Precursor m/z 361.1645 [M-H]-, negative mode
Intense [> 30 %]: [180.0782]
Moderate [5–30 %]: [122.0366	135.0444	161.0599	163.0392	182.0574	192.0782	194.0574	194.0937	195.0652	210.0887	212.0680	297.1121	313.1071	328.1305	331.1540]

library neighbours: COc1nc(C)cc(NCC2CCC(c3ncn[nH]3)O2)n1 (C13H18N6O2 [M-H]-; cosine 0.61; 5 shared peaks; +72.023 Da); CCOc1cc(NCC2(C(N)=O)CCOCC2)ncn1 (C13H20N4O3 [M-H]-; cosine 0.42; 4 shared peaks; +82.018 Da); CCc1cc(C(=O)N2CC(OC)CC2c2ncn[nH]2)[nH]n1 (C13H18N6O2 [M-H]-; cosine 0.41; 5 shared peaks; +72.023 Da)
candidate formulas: C20H26O6 (-3.2 ppm), C12H28ClFN4O5 (-4.0 ppm), C12H27FN2O9 (+4.7 ppm); 33 CHNOPSFCl formulas within 5 ppm
formula: C20H26O6
precursor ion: C20H25O6-
rdbe: 8
name: Tetrahydrodehydrodiconiferyl alcohol
smiles: c1c(CC(CO)c2cc(CCCO)cc(OC)c2O)ccc(O)c1OC
instrument: Orbitrap ID-X
collision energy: NCE 45
